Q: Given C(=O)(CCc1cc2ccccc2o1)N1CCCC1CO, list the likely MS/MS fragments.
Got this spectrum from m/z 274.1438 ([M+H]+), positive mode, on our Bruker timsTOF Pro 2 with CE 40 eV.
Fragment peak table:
84.0814 22 C5H10N+
85.0655 2 C5H9O+
102.0920 42 C5H12NO+
103.0548 2 C8H7+
117.0705 2 C9H9+
131.0499 100 C9H7O+
145.0653 2 C10H9O+
